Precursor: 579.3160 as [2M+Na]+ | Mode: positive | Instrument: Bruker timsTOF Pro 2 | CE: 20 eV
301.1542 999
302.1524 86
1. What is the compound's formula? C15H22N2O3
2. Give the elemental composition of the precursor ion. C30H44N4NaO6+
